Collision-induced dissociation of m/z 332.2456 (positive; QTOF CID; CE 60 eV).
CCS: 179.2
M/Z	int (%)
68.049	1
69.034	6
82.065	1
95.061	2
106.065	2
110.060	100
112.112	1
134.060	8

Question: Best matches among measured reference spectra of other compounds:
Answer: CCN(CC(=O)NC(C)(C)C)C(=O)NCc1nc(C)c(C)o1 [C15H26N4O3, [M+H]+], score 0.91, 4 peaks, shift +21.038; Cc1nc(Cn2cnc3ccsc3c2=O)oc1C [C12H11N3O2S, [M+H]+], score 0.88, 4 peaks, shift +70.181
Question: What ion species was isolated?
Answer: [M+H]+
Question: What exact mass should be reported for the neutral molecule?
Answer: 331.2372
Question: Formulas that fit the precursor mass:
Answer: C15H30FN5O2 (-0.1 ppm), C18H29N5O (+3.4 ppm), C13H29F4N5 (+7.3 ppm); 8 CHNOPSFCl formulas within 10 ppm
Question: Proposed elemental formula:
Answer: C18H29N5O
Question: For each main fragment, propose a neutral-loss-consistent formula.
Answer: 134.060 C8H8NO+; 110.060 C6H8NO+
Question: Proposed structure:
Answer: Cc1nc(CN(C)CC2CCCN(C)C2c2cnn(C)c2)oc1C
